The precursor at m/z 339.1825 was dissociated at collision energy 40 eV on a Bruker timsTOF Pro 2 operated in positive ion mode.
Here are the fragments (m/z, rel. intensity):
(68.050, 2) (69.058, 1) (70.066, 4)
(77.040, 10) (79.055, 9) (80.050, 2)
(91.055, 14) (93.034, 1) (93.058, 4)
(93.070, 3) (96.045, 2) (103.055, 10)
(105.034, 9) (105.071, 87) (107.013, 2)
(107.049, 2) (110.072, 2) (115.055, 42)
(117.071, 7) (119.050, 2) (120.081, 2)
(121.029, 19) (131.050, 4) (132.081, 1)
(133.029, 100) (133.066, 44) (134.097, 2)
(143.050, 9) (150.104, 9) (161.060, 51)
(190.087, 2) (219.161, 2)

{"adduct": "[M+H]+", "formula": "C19H22N4O2", "smiles": "C=CCOc1ccccc1C(=O)N1CCC(n2cc(C3CC3)nn2)C1", "name": "4-cyclopropyl-1-{1-[2-(prop-2-en-1-yloxy)benzoyl]pyrrolidin-3-yl}-1H-1,2,3-triazole"}
